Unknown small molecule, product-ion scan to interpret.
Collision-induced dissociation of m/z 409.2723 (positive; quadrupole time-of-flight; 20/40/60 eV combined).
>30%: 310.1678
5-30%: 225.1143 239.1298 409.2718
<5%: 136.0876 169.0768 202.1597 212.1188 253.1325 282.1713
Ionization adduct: [M+H]+. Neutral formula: C23H32N6O. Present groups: lactam, tertiary amine, aniline nitrogen, benzene ring, piperidine, piperazine, pyrimidine. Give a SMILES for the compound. CC1CCN(C(CNc2cc(N3CCN(C)C(=O)C3)ncn2)c2ccccc2)CC1.
